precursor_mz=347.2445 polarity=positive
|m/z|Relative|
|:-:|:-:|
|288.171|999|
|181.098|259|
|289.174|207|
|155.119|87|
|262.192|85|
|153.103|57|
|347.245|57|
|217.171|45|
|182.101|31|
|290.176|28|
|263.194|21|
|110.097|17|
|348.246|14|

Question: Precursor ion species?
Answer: [M+H]+
Question: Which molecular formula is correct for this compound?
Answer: C19H30N4O2
Question: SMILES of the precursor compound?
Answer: Cc1ccccc1NC1CCN(C(C)C(=O)NC(=O)NC(C)C)CC1
Question: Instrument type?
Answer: Bruker timsTOF Pro 2
Question: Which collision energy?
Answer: 20 eV
Question: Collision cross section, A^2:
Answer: 193.6
